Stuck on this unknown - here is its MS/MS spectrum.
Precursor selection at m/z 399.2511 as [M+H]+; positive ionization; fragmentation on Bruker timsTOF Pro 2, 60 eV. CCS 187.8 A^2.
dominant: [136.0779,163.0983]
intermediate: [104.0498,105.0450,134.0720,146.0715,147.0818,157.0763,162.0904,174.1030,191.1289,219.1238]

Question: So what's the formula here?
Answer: C21H30N6O2
Question: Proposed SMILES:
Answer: n1c(C(=O)N(C)C)nc(C)c(C)c1N1CCC(NC(C)c2ccnc(OC)c2)C1
Question: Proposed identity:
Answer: 4-[(3R)-3-{[1-(2-methoxypyridin-4-yl)ethyl]amino}pyrrolidin-1-yl]-N,N,5,6-tetramethylpyrimidine-2-carboxamide
